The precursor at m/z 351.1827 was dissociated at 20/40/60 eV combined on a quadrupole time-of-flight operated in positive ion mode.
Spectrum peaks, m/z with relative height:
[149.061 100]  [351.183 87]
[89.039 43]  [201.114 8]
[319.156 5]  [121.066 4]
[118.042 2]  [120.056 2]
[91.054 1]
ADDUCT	[M+H]+
FORMULA	C20H22N4O2
GROUPS	amide, methoxy, benzene ring, pyridine, piperidine
SMILES	COCc1ccc(C(=O)N2CCC(c3nnc4ccccn34)CC2)cc1
NAME	1-[4-(methoxymethyl)benzoyl]-4-{[1,2,4]triazolo[4,3-a]pyridin-3-yl}piperidine
